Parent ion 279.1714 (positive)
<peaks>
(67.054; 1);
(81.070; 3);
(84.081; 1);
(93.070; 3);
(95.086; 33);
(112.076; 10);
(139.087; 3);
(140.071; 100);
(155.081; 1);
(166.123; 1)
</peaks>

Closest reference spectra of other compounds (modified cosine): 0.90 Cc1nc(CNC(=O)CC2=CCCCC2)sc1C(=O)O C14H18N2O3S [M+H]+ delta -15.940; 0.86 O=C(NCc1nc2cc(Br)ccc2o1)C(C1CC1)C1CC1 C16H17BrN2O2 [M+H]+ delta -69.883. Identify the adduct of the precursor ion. [M+H]+. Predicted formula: C15H22N2O3. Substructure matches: amide; imide. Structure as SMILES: O=C(CC1=CCCCC1)NCCN1C(=O)CCCC1=O. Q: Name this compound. 2-(cyclohex-1-en-1-yl)-N-[2-(2,6-dioxopiperidin-1-yl)ethyl]acetamide. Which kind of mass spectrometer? Bruker timsTOF Pro 2. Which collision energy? 40 eV.
